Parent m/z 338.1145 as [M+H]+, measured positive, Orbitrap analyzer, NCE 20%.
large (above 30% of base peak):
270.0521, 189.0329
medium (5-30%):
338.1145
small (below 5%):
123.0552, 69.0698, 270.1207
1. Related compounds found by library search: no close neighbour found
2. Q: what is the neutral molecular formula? C13H18F3N3O2S
3. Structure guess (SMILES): S(=O)(=O)(c1cnc2n1CCC2)N(CC(F)(F)F)C1CCCC1
